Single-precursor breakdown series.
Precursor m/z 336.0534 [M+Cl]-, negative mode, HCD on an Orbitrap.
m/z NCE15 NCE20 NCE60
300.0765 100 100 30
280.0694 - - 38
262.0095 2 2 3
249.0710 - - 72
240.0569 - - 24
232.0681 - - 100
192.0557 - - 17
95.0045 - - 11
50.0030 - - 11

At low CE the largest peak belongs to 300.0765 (C13H10F4N3O-); by high CE, 232.0681 (C12H8F2N3-) is largest.
{"formula": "C13H11F4N3O", "smiles": "Cc1nc(Nc2ccc(OC(F)F)cc2)cc(C(F)F)n1"}
